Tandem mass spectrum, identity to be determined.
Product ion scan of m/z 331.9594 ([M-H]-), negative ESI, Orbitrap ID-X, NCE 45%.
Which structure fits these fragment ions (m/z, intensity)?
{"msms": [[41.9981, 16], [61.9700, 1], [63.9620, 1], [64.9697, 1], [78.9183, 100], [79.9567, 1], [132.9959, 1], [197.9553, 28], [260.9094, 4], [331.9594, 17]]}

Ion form [M-H]-; neutral M computed as 331.9594 + 1.0073 = 332.9667.
The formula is C11H12BrNO4S (-1.1 ppm, RDBE 6).
Explained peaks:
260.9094 C7H4BrNO3S-, loss of C4H7O
197.9553 C7H5BrNO-, loss of C4H6O3S
78.9183 Br-, loss of C11H11NO4S; bromide
41.9981 CNO-, loss of C10H11BrO3S; cyanate
The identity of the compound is O=C(NS(=O)(=O)C1CCOC1)c1ccc(Br)cc1, formula C11H12BrNO4S.
